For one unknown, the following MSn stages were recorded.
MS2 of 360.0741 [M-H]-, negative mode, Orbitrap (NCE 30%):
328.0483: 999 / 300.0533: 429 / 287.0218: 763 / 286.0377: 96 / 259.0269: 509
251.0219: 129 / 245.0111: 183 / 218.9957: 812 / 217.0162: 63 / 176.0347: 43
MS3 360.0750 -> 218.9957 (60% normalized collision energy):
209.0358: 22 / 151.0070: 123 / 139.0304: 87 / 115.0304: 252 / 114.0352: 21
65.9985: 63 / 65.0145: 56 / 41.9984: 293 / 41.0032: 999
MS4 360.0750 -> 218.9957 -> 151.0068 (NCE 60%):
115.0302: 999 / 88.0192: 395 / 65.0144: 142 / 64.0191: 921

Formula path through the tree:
C17H15ClN3O4- -(C7H11NO2)-> C10H4ClN2O2-
{"formula": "C17H16ClN3O4", "smiles": "COC(=O)c1c(NCc2c(C)noc2C)c2cccc(Cl)c2[nH]c1=O"}
